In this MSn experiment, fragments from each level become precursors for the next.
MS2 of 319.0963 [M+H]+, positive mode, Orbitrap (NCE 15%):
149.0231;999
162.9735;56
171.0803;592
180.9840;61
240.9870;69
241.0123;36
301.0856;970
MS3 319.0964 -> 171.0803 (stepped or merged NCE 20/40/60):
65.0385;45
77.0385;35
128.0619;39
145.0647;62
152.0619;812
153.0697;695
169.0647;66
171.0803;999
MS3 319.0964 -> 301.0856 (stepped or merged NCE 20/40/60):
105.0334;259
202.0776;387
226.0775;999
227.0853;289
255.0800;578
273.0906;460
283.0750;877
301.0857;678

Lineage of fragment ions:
C20H15O4+ -(C8H4O3)-> C12H11O+
C20H15O4+ -(H2O)-> C20H13O3+
1. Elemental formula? C20H14O4
2. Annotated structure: O=C(O)c1ccccc1C(=O)c1ccc(O)c(-c2ccccc2)c1
3. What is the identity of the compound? Fendizoic acid
